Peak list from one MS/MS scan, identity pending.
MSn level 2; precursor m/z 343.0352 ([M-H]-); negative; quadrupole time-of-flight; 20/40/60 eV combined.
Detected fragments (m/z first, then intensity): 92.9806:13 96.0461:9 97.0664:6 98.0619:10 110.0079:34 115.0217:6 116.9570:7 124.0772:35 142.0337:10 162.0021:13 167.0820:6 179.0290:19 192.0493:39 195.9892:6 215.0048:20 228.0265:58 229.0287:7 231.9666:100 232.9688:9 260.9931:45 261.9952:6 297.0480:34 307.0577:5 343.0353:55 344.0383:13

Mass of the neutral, [M-H]- basis: 343.0352 + 1.0073 = 344.0425 Da
My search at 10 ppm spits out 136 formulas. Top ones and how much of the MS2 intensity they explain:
C12H11ClF2N6S +0.7 ppm, 96%
C14H17ClN2O2S2 +1.4 ppm, 97%
C13H17N2O3PS2 +1.9 ppm, 96%
C10H13ClF3N4O2P +2.3 ppm, 96%
Candidates C14H17ClN2O2S2 and C12H11ClF2N6S share identical fragment coverage; final call C14H17ClN2O2S2 (+1.4 ppm, RDBE 7).
Sub-formulas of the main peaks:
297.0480 C13H14ClN2O2S-, loss of CH2S
260.9931 C9H10ClN2OS2-, loss of C5H6O
231.9666 C8H7ClNOS2-, loss of C6H9NO
124.0772 C7H10NO-, loss of C7H6ClNOS2
110.0079 C5H4NS-, loss of C9H12ClNO2S
Formula C14H17ClN2O2S2 - structure O=C(NCc1ccc(Cl)s1)C1CSCN1C(=O)C1CCC1.
